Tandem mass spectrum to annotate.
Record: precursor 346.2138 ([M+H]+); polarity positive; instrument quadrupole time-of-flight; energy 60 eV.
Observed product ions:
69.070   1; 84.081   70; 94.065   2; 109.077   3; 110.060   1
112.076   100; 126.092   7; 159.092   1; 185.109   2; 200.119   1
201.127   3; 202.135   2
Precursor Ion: C19H28N3O3+
Fragments: 126.092 C7H12NO+, 112.076 C6H10NO+, 84.081 C5H10N+
Diagnostic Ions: 84.081 = tetrahydropyridinium (piperidine type)
Formula: C19H27N3O3
Rdbe: 8
Smiles: CC(=O)N1CCCC(C(=O)Nc2cccc(NC(=O)C(C)(C)C)c2)C1
Name: 1-acetyl-N-[3-(2,2-dimethylpropanamido)phenyl]piperidine-3-carboxamide
